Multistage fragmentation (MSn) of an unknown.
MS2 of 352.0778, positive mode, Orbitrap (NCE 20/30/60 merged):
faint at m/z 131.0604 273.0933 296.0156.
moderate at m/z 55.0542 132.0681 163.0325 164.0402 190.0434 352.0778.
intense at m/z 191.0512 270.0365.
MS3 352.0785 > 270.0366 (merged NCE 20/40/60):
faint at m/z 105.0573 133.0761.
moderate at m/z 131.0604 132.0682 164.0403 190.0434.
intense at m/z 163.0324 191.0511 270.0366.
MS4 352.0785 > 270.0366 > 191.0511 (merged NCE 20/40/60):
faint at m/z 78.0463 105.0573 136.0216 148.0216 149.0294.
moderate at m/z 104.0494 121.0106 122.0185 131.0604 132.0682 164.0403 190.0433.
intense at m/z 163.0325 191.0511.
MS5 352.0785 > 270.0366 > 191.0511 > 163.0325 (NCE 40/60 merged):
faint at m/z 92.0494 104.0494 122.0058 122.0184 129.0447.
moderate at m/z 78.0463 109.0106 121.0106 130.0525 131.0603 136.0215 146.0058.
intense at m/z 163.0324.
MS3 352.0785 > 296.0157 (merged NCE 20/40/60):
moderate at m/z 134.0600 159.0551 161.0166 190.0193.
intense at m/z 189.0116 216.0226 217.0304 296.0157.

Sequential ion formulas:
C15H18N3O3S2+ -(C5H6O)-> C10H12N3O2S2+ -(CH3O2S)-> C9H9N3S+ -(CH2N)-> C8H7N2S+
C15H18N3O3S2+ -(C4H8)-> C11H10N3O3S2+
{"adduct": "[M+H]+", "formula": "C15H17N3O3S2", "smiles": "N(C(=O)CCC=C)c1nc(-c2ccc(NS(C)(=O)=O)cc2)cs1"}
